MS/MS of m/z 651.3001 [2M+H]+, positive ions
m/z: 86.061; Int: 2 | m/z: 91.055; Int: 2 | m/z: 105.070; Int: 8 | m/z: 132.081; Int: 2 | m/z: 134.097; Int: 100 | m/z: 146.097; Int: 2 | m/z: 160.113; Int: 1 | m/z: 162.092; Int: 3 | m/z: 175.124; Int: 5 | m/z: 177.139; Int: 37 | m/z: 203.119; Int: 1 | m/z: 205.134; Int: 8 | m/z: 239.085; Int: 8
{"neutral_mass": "325.1460", "formula": "C15H23N3O3S", "precursor_ion": "C30H47N6O6S2+", "smiles": "C1(Cc2ccccc2)C(=O)NCCCN1S(=O)(=O)NC(C)C", "instrument": "Bruker timsTOF Pro 2", "collision_energy": "60 eV", "ccs": "239.4"}
